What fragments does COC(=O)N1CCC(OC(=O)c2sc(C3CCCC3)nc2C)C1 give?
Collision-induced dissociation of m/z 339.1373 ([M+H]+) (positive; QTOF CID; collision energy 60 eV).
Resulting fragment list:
212.0746 999 C10H14NO2S+
183.0354 447 C8H9NO2S+
170.0276 436 C7H8NO2S+
168.0846 331 C9H14NS+
157.0196 570 C6H7NO2S+
156.0121 162 C6H6NO2S+
144.0120 292 C5H6NO2S+
139.0457 166 C7H9NS+
126.0377 194 C6H8NS+
113.0299 175 C5H7NS+
100.0223 270 C4H6NS+
73.0116 113
